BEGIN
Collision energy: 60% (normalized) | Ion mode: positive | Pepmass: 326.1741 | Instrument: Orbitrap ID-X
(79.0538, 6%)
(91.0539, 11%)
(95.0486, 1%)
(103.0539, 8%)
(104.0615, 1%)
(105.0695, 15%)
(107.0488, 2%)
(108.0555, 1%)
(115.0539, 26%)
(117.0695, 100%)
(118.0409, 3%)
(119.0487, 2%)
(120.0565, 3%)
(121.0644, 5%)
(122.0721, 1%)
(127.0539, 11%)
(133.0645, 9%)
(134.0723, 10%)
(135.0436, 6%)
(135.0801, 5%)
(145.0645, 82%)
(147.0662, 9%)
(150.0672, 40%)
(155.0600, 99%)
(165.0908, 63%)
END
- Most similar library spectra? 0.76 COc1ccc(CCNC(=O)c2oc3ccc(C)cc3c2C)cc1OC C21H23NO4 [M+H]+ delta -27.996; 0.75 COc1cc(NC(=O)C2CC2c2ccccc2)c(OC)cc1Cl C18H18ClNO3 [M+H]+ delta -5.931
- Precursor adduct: [M+H]+
- So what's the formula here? C20H23NO3
- Assign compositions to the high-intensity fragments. 165.0908 C10H13O2+, 150.0672 C9H10O2+, 145.0645 C10H9O+, 127.0539 C10H7+, 117.0695 C9H9+, 115.0539 C9H7+, 105.0695 C8H9+, 91.0539 C7H7+
- What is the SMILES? COc1ccc(CCNC(=O)C2CC2c2ccccc2)cc1OC
